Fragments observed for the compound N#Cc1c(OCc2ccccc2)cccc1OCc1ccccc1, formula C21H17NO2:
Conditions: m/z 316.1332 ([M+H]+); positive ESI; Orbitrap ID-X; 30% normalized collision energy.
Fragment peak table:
dominant [>30%]: 91.0537 | intermediate [5-30%]: 166.0856	238.0854
